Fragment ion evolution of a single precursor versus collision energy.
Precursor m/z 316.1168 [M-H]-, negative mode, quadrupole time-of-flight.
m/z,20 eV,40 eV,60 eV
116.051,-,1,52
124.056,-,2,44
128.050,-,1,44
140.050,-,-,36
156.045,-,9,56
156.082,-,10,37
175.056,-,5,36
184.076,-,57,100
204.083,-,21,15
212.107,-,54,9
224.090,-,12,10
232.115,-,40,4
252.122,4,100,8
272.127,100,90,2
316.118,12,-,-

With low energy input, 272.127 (C14H17F3NO-) is the prominent product ion; with high energy input, 184.076 (C12H10NO-) is.
fragments	272.127 C14H17F3NO-; 224.090 C9H13F3NO2-; 212.107 C14H14NO-; 184.076 C12H10NO-; 156.082 C11H10N-; 156.045 C10H6NO-; 128.050 C9H6N-; 116.051 C8H6N-
formula	C15H18F3NO3
smiles	O=C(O)c1ccc(CN2CCC(C(F)(F)F)C3(CCC3)C2)o1
name	5-{[9-(trifluoromethyl)-6-azaspiro[3.5]nonan-6-yl]methyl}furan-2-carboxylic acid
